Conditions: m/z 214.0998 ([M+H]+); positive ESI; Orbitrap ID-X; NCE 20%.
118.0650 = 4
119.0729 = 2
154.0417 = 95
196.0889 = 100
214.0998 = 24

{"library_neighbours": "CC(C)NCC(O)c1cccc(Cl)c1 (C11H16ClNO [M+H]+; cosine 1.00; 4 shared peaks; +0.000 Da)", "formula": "C11H16ClNO", "fragments": "196.0889 C11H15ClN+; 154.0417 C8H9ClN+; 118.0650 C8H8N+", "smiles": "CC(C)NCC(O)c1ccccc1Cl", "name": "Clorprenaline"}
